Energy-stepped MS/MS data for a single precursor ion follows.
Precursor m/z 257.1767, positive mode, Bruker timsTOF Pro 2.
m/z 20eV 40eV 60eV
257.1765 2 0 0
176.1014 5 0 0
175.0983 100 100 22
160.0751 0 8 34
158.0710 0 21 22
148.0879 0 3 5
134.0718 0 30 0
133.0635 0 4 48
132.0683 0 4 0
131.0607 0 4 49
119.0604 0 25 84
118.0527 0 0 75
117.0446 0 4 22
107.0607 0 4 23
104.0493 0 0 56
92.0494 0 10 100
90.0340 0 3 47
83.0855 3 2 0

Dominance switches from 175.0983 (C9H11N4+) to 92.0494 (C6H6N+) across the collision energy range.
- What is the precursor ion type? [M+H]+
- Fragment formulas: 175.0983 C9H11N4+; 160.0751 C8H8N4+; 158.0710 C9H8N3+; 92.0494 C6H6N+; 90.0340 C6H4N+
- What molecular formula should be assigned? C15H20N4
- Inferred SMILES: CC(Nc1cccc(-c2ncn(C)n2)c1)C1CCC1
